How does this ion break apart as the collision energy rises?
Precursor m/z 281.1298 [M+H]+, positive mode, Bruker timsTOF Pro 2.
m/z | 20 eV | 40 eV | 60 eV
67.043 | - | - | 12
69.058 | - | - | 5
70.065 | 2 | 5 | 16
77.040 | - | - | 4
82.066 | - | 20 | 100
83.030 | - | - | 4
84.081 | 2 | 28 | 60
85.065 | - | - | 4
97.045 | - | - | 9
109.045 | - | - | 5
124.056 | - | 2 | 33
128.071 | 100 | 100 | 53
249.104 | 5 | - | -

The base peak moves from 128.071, C6H10NO2+, at the lowest energy to 82.066, C5H8N+, at the highest.
FORMULA	C14H17FN2O3
SMILES	COC(=O)N1CCCC1C(=O)Nc1ccc(F)cc1C
